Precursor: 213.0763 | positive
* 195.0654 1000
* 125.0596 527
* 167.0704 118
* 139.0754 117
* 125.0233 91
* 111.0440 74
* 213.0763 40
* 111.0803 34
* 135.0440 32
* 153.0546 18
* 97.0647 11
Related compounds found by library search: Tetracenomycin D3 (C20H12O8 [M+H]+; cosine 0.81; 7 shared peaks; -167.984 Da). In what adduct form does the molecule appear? [M+H]+. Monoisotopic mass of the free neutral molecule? 212.0685. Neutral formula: C10H12O5. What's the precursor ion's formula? C10H13O5+. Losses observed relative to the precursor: H2O (water) to 195.0654; CH2O2 (formic acid (or H2O + CO)) to 167.0704. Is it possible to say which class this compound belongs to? Organoheterocyclic compounds > Pyrans > Pyranones and derivatives. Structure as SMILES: COc1cc(C(C)CC(=O)O)oc(=O)c1. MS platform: Orbitrap ID-X. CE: NCE 20.
